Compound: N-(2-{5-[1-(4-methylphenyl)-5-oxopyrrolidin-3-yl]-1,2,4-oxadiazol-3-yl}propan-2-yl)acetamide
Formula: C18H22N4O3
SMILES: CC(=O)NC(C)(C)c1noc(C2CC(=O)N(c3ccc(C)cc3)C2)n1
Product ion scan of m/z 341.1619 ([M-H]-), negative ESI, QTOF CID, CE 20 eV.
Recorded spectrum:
strong (>30%): 200.0716
medium (5-30%): 108.0346 [C5H4N2O-] 166.0987 [C8H12N3O-] 215.0865 242.0933 [C13H12N3O2-] 341.1626 [C18H21N4O3-]
weak (<5%): 215.0808
Collision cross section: 194.0
